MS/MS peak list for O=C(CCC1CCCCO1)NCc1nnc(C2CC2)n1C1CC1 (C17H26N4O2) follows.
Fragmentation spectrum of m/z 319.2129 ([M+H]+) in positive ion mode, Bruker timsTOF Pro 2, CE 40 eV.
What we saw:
mz,intensity,formula
81.071,12,C6H9+
95.086,12,C7H11+
97.065,8,C6H9O+
122.072,7,C6H8N3+
123.081,9,C8H11O+
150.103,19,C8H12N3+
162.103,100,C9H12N3+
179.130,75,C9H15N4+
